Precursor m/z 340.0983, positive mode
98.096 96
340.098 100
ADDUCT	[M+Na]+
NEUTRAL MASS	317.1086
FORMULA	C17H19NO3S
PRECURSOR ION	C17H19NNaO3S+
FRAGMENTS	98.096 C6H12N+
GROUPS	amide, sulfone, benzene ring, pyrrolidine
SMILES	O=C(CCS(=O)(=O)c1ccc2ccccc2c1)N1CCCC1
INSTRUMENT	Orbitrap ID-X
COLLISION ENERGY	NCE 45%
